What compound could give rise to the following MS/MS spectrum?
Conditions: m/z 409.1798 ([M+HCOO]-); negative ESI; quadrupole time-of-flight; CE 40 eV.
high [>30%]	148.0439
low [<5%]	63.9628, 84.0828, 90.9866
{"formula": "C19H28N2O3S", "smiles": "C1CCN(C(=O)NCc2ccc(C3CCCCC3)cc2)CCS1(=O)=O", "name": "N-[(4-cyclohexylphenyl)methyl]-1,1-dioxo-1lambda6,4-thiazepane-4-carboxamide"}
